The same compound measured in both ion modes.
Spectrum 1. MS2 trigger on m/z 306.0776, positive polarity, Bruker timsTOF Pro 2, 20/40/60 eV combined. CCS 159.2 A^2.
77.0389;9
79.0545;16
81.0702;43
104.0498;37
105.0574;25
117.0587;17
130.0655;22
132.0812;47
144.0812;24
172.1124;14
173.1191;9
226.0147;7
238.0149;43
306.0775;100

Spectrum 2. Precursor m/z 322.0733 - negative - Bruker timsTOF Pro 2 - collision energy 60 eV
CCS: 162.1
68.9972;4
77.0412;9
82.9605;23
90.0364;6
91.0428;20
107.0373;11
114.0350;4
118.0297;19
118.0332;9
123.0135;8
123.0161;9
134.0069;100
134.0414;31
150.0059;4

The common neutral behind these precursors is 323.0809 from 306.0776 as [M+H-H2O]+, 323.0806 from 322.0733 as [M-H]-.
{"formula": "C13H16F3NO3S", "fragments": "from the [M-H]- precursor, 114.0350 C8H4N-; 91.0428 C6H5N-", "smiles": "O=S(=O)(c1ccccc1NCC1(O)CCCC1)C(F)(F)F"}
